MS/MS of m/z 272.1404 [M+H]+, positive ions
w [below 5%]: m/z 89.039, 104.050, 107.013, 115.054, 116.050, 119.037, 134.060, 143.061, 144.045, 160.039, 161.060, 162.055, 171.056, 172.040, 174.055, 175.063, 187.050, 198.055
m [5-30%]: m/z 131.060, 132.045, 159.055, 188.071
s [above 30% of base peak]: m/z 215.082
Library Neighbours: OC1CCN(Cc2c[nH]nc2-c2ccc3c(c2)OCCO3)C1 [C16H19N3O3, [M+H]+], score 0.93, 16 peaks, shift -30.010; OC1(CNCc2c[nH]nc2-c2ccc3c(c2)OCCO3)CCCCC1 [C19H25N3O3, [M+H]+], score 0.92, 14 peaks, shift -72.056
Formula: C15H17N3O2
Smiles: c1cc2c(cc1-c1[nH]ncc1CNC1CC1)OCCO2
Instrument: Orbitrap ID-X
Collision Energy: merged NCE 15/20/60
